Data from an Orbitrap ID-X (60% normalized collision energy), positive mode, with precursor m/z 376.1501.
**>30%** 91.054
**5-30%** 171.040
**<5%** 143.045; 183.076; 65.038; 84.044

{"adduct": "[M+H]+", "formula": "C18H21N3O6", "diagnostic_ions": "91.054 = benzyl/tropylium", "smiles": "COC(=O)c1nc(C(C)(C)NC(=O)OCc2ccccc2)n(C)c(=O)c1O"}
